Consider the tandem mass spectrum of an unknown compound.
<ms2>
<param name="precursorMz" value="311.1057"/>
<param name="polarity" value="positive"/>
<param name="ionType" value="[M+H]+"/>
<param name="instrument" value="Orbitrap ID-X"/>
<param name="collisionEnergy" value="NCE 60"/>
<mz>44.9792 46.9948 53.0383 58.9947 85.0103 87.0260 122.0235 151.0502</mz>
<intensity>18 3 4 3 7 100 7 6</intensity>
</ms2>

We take [M+H]+, so the intact neutral weighs 311.1057 - 1.0073 = 310.0984 Da.
Filtering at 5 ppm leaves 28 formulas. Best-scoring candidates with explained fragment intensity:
C14H18N2O4S -1.0 ppm, 100%
C8H19N6O3PS +2.3 ppm, 100%
C14H24ClFS2 -2.5 ppm, 91%
C15H19FN2S2 +3.4 ppm, 91%
C7H15F5N6S -4.8 ppm, 91%
Rather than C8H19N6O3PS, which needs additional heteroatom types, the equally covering C14H18N2O4S is selected (-1.0 ppm, RDBE 7).
Assign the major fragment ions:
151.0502 C7H7N2O2+, loss of C7H12O2S
122.0235 C6H4NO2+, loss of C8H15NO2S
87.0260 C4H7S+, loss of C10H12N2O4
85.0103 C4H5S+, loss of C10H14N2O4
44.9792 CHS+, loss of C13H18N2O4
Annotation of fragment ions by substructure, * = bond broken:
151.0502 *CNC(=O)c1ccnc(O*)c1
122.0235 *Oc1cc(C(*)=O)ccn1
87.0260 *C1CCSC1
85.0103 *C1CCSC1
All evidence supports C14H18N2O4S with the connectivity CCOC(=O)CNC(=O)c1ccnc(OC2CCSC2)c1.
